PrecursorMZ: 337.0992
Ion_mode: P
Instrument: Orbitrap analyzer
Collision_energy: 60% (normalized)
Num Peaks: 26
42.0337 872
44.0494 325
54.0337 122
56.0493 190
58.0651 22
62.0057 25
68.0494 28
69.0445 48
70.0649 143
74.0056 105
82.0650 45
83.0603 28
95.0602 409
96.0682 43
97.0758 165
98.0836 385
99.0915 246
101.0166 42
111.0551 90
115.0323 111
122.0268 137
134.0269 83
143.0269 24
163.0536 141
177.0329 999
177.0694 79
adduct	[M+H]+
neutral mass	336.0926
candidate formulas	C16H14F2N2O4 (-0.7 ppm), C11H20N4O4S2 (-2.0 ppm), C10H23F2N2O2PS2 (+3.8 ppm); 48 CHNOPSFCl formulas within 5 ppm
formula	C11H20N4O4S2
fragments	98.0836 C5H10N2+, 95.0602 C5H7N2+, 42.0337 C2H4N+
smiles	Cc1nc(S(=O)(=O)N2CCCN(S(C)(=O)=O)CC2)cn1C
